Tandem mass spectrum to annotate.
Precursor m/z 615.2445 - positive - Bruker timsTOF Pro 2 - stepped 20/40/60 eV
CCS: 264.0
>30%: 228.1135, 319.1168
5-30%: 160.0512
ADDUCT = [2M+Na]+
FORMULA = C16H16N4O2
SMILES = O=C(Nc1nc2ccccc2n1C1CCCC1)c1ccon1
NAME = N-(1-cyclopentyl-1H-1,3-benzodiazol-2-yl)-1,2-oxazole-3-carboxamide
